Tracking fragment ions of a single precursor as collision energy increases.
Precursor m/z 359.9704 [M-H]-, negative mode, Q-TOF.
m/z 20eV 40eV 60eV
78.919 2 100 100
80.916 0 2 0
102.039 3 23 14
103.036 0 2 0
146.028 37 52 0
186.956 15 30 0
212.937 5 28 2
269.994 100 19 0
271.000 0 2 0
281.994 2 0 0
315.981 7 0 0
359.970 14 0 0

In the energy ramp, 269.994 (C11H10BrFNO-) starts as the base peak and 78.919 (Br-) ends as it.
Fragments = 269.994 C11H10BrFNO-, 212.937 C8H3BrFO-, 186.956 C7H5BrF-, 146.028 C5H8NO2S-, 102.039 C4H8NS-, 78.919 Br-
Formula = C13H13BrFNO3S
Name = 3-[2-(3-bromo-4-fluorophenyl)acetamido]thiolane-3-carboxylic acid
Smiles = O=C(Cc1ccc(F)c(Br)c1)NC1(C(=O)O)CCSC1
